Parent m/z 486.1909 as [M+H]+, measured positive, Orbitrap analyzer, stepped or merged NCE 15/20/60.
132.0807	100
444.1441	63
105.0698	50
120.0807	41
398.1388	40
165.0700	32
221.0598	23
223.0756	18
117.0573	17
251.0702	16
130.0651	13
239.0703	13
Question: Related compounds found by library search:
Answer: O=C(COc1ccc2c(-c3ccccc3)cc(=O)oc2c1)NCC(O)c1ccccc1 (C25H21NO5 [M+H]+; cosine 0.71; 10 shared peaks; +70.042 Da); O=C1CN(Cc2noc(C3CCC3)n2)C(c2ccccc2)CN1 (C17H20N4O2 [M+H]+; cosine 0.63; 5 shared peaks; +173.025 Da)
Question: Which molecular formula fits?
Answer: C29H27NO6
Question: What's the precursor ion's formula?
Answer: C29H28NO6+
Question: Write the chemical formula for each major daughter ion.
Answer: 444.1441 C26H22NO6+; 132.0807 C9H10N+; 105.0698 C8H9+
Question: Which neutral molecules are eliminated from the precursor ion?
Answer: C3H6 (propene) to 444.1441
Question: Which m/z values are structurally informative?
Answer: 120.0807 = phenylalanine immonium
Question: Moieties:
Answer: ester; amide; benzene ring
Question: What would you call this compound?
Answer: EiM07-30168
Question: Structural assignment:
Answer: CC(C)OC(=O)C(Cc1ccccc1)NC(=O)COc1ccc2c(-c3ccccc3)cc(=O)oc2c1
